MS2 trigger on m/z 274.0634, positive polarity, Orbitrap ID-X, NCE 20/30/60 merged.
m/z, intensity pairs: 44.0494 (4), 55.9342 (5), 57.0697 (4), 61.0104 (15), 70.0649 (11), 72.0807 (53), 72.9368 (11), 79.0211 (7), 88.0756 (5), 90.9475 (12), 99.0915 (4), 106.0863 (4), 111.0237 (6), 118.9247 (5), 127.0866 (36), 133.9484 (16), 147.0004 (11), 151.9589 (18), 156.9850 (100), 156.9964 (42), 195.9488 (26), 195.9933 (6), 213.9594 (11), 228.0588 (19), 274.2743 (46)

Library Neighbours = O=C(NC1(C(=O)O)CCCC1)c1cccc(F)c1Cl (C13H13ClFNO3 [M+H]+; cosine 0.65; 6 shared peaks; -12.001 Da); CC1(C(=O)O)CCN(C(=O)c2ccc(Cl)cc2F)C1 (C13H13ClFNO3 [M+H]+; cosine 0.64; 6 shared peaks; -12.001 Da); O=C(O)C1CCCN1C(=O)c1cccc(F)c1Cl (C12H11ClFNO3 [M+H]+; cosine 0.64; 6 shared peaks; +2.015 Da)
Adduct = [M+H]+
Formula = C12H13ClFNO3
Fragments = 228.0588 C11H12ClFNO+, 156.9850 C7H3ClFO+, 88.0756 C4H10NO+, 72.0807 C4H10N+, 70.0649 C4H8N+
Smiles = N(C)(C(=O)c1ccc(Cl)c(F)c1)C(CC)C(=O)O
